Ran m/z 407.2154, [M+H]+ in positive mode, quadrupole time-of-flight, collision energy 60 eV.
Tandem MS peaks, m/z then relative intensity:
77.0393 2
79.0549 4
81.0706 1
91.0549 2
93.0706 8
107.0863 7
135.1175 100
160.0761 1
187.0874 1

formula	C22H28F2N2O3
smiles	O=C(CCCNC(=O)C12CC3CC(CC(C3)C1)C2)Nc1ccccc1OC(F)F
